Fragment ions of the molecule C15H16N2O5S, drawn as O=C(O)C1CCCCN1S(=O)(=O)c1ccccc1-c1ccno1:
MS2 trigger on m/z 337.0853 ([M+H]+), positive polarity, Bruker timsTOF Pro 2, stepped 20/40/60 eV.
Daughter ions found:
large at m/z 110.9897 [C5H3OS+].
medium at m/z 180.0459	180.0501	208.0460.
small at m/z 82.9955	131.0849	208.0346	208.0403	209.0342.
CCS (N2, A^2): 174.3
